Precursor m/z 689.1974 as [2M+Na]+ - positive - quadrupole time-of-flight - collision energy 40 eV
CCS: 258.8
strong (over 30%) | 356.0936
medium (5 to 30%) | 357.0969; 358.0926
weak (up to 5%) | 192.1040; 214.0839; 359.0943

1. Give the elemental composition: C17H19NO4S
2. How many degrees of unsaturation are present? 9
3. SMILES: c1ccccc1S(=O)(=O)CCNC(=O)c1ccccc1OCC
